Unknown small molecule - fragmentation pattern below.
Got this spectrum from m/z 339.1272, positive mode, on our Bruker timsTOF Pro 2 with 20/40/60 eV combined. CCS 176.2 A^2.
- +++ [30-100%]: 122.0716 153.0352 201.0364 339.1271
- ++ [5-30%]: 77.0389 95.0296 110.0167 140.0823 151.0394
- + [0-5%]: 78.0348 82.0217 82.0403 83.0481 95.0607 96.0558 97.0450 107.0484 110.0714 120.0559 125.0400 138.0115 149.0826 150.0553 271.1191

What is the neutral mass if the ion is [M+H]+? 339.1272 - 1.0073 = 338.1199 Da.
Mass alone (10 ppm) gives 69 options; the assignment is C15H16F2N4O3, error +2.6 ppm, RDBE 9.
Product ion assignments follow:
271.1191 C14H15N4O2+, loss of CH2F2O
201.0364 C9H7F2O3+, loss of C6H10N4
151.0394 C8H7O3+, loss of C7H10F2N4
122.0716 C6H8N3+, loss of C9H9F2NO3
77.0389 C6H5+, loss of C9H12F2N4O3; phenyl
Output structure C1C(NC(=O)c2ccc(OC)cc2OC(F)F)CCc2ncnn21, formula C15H16F2N4O3.
